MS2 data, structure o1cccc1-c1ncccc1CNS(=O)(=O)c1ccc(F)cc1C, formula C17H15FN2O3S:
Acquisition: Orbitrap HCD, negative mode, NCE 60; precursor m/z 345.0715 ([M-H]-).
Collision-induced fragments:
MODERATE [5-30%] | 64.9701 63.9623
INTENSE [above 30% of base peak] | 109.0460 67.0300 116.0507 144.0457 173.0081
